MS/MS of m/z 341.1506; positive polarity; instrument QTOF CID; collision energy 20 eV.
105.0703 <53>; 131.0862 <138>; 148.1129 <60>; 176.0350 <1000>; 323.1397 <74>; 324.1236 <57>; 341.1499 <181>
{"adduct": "[M+H]+", "formula": "C19H20N2O4", "fragments": "324.1236 C19H18NO4+; 323.1397 C19H19N2O3+; 176.0350 C9H6NO3+; 148.1129 C10H14N+; 131.0862 C10H11+; 105.0703 C8H9+", "rdbe": "11", "smiles": "c1(CC(CO)NC(=O)c2ccc3c(c2)OCC(=O)N3)ccccc1C", "name": "N-[1-hydroxy-3-(2-methylphenyl)propan-2-yl]-3-oxo-3,4-dihydro-2H-1,4-benzoxazine-7-carboxamide"}
